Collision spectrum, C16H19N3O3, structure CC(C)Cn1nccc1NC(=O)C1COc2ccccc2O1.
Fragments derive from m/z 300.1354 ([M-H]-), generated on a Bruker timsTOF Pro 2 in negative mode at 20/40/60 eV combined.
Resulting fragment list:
# S, > 30 %
121.0298 [C7H5O2-]; 93.0352 [C6H5O-]; 149.0245 [C8H5O3-]; 109.0300 [C6H5O2-]; 300.1360 [C16H18N3O3-]
# M, 5–30 %
108.0223; 135.0452 [C8H7O2-]
# W, ≤ 5 %
190.0986 [C10H12N3O-]
Collision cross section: 172.9
